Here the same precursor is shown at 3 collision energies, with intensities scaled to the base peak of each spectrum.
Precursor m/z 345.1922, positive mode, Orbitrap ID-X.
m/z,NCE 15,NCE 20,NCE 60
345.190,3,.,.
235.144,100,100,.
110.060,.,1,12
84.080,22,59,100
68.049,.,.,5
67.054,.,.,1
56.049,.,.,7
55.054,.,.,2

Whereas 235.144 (C13H19N2O2+) is the most intense fragment under gentle conditions, 84.080 (C5H10N+) prevails under harsh ones.
Question: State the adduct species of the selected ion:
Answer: [M+H]+
Question: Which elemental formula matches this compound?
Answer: C18H24N4O3
Question: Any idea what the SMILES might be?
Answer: Cc1ccc(OC2CCCN(C(=O)CCc3c(C)noc3C)C2)nn1
